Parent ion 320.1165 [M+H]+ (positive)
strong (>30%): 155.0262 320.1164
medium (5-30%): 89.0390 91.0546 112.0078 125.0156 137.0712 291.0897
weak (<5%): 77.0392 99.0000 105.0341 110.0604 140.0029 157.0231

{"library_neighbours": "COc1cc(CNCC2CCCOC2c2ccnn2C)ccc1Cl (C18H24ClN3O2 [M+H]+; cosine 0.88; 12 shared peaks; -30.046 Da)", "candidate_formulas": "C16H18ClN3O2 (+1.5 ppm), C9H14F5N5O2 (+7.7 ppm), C11H15F6N3O (-8.5 ppm), C19H14FN3O (-9.0 ppm), C13H22ClN3O2S (-9.1 ppm); 56 CHNOPSFCl formulas within 10 ppm", "formula": "C16H18ClN3O2", "fragments": "291.0897 C15H16ClN2O2+; 155.0262 C8H8ClO+; 125.0156 C7H6Cl+", "smiles": "COc1ccc(Cl)c(Cn2cnc3c(c2=O)CCNCC3)c1", "instrument": "Bruker timsTOF Pro 2", "collision_energy": "20/40/60 eV combined", "ccs": "183.3"}
